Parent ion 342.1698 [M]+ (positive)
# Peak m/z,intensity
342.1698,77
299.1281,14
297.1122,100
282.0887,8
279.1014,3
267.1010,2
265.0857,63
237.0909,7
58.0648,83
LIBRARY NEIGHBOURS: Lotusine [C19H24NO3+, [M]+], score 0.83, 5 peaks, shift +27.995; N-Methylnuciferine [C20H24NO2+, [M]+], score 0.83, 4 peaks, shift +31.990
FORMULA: C20H24NO4+
NEUTRAL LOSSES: C2H7N (dimethylamine or ethylamine) to 297.1122
GROUPS: phenol, methoxy, quaternary ammonium, benzene ring
SMILES: COc1ccc2c(c1O)-c1c(O)c(OC)cc3c1C(C2)[N+](C)(C)CC3
NAME: Magnoflorine
REPORTED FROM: Thalictrum minus, Phellodendron amurense, among others
INSTRUMENT: Orbitrap ID-X
COLLISION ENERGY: NCE 30%
